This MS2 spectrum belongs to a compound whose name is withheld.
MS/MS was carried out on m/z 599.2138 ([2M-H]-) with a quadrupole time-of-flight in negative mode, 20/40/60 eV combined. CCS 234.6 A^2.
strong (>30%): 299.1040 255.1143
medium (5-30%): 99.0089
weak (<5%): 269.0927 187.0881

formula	C16H16N2O4
smiles	Cc1nc(-c2cccc(N3CC(C(=O)O)CC3=O)c2)oc1C
